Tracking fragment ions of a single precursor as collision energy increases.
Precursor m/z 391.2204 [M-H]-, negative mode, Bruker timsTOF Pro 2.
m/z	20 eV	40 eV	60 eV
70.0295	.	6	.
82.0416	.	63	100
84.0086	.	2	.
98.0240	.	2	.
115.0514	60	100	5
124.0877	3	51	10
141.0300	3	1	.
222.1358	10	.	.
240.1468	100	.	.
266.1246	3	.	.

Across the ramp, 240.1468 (C10H18N5O2-) is the base peak at the low end and 82.0416 (C3H4N3-) at the high end.
FORMULA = C17H28N8O3
SMILES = CC(C)n1nccc1NC(=O)NCC(O)CNC(=O)Nc1ccnn1C(C)C
